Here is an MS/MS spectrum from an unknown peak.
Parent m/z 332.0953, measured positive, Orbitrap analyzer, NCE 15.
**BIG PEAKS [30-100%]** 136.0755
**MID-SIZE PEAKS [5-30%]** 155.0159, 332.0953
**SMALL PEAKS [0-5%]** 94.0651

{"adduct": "[M+H]+", "neutral_mass": "331.0878", "precursor_ion": "C17H18NO4S+", "fragments": "155.0159 C7H7O2S+, 136.0755 C8H10NO+", "formula": "C17H17NO4S", "rdbe": "10", "groups": "amide, sulfone, ketone, benzene ring", "smiles": "Cc1ccc(S(=O)(=O)CC(=O)c2ccc(NC(C)=O)cc2)cc1"}
